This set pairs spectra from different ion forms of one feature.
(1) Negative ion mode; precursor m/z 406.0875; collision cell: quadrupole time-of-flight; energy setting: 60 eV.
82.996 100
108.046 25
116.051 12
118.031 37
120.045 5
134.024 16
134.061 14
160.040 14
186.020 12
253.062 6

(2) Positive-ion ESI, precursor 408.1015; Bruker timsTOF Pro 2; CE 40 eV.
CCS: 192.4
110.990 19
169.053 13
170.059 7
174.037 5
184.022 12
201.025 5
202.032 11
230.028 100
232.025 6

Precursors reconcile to 407.0948 from 406.0875 as [M-H]-, 407.0942 from 408.1015 as [M+H]+.
Q: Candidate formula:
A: C21H17N3O4S
Q: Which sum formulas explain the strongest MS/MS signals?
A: from the [M+H]+ precursor, 230.028 C12H8NO2S+, 202.032 C11H8NOS+, 184.022 C11H6NS+, 174.037 C10H8NS+, 110.990 C5H3OS+
Q: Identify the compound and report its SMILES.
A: NC(=O)C1CN(C(=O)c2cccc(NC(=O)c3cccs3)c2)c2ccccc2O1
